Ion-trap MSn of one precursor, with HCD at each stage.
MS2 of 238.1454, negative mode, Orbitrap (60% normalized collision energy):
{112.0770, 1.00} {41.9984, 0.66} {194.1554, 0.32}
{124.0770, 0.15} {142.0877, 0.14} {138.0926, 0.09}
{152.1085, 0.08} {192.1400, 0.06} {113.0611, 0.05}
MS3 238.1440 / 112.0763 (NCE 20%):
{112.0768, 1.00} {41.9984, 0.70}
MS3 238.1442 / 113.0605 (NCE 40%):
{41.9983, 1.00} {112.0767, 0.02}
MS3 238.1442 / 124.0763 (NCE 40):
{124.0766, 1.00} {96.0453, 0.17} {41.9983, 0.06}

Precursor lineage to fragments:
C13H20NO3-, minus C7H10O2 gives C6H10NO-
C13H20NO3-, minus C7H11NO gives C6H9O2-
C13H20NO3-, minus C6H10O2 gives C7H10NO-
ADDUCT: [M-H]-
FORMULA: C13H21NO3
SMILES: O=C(O)C1CCC(NC(=O)C2CCCC2)CC1
